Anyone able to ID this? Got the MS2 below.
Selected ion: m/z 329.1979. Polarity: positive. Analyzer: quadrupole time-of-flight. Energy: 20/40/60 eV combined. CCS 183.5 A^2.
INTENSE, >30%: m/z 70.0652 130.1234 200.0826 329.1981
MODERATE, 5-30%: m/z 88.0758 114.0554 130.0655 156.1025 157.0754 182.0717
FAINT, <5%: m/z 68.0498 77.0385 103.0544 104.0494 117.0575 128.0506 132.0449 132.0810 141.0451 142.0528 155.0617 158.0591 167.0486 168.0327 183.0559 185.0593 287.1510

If [M+H]+ is correct, the neutral compound is 329.1979 - 1.0073 = 328.1906 Da.
Tolerance 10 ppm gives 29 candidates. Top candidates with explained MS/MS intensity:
C10H26ClFN8O +1.2 ppm, 73%
C9H26FN8O2P +1.8 ppm, 83%
C18H24N4O2 +2.1 ppm, 95%
C10H28N6O4S +4.1 ppm, 81%
C18H24N4O2 explains the most fragment signal, so it is taken as the formula (+2.1 ppm, 9 rings plus double bonds).
Major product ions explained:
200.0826 C11H10N3O+, loss of C7H15NO
182.0717 C11H8N3+, loss of C7H17NO2
157.0754 C10H9N2+, loss of C8H16N2O2
156.1025 C8H14NO2+, loss of C10H11N3
155.0617 C10H7N2+, loss of C8H18N2O2
130.1234 C7H16NO+, loss of C11H9N3O
114.0554 C5H8NO2+, loss of C13H17N3
88.0758 C4H10NO+, loss of C14H15N3O
70.0652 C4H8N+, loss of C14H17N3O2; pyrrolinium (proline/pyrrolidine immonium)
Substructure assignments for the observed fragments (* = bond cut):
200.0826 *C(=O)Nc1nn(C)cc1-c1ccccc1
157.0754 *c1nn(C)cc1-c1ccccc1
156.1025 *C(=O)N1CCC(OC(C)C)C1
155.0617 *c1nn(C)cc1-c1ccccc1
Confirmed: CC(C)OC1CCN(C(=O)Nc2nn(C)cc2-c2ccccc2)C1 (C18H24N4O2).
